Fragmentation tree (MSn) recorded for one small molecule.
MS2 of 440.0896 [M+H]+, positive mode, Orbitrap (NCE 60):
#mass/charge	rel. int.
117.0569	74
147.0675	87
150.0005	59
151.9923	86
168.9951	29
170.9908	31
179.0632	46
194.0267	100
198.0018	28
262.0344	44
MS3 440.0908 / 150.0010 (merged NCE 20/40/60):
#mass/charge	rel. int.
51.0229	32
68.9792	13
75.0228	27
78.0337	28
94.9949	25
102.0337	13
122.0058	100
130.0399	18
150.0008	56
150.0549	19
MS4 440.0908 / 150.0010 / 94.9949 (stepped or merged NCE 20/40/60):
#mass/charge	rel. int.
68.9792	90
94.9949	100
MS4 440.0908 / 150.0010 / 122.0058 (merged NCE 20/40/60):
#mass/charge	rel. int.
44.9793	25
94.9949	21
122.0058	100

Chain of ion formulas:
C19H20F2N3O3S2+, minus C12H16F2N2O2S gives C7H4NOS+, minus C2HNO gives C5H3S+
C19H20F2N3O3S2+, minus C12H16F2N2O2S gives C7H4NOS+, minus CO gives C6H4NS+
Q: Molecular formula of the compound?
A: C19H19F2N3O3S2
Q: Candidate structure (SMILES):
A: Cc1nn(CCNC(=O)c2ccccc2S(=O)(=O)C(F)F)c(C)c1-c1ccsc1
